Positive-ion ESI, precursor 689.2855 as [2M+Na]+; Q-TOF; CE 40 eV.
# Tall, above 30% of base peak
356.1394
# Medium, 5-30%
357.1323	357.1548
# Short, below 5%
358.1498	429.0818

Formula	C20H19N3O2
